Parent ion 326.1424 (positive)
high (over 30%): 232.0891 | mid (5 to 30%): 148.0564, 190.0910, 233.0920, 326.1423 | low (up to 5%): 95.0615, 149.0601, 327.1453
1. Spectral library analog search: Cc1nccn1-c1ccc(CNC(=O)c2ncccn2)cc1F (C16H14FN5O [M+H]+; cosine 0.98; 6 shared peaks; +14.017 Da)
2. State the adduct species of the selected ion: [M+H]+
3. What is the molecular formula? C17H16FN5O
4. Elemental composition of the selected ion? C17H17FN5O+
5. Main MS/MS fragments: 232.0891 C12H11FN3O+; 190.0910 C11H11FN2+
6. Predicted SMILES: c1c(CNC(=O)c2cnc(C)cn2)ccc(-n2ccnc2C)c1F
7. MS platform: Bruker timsTOF Pro 2
8. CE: 40 eV
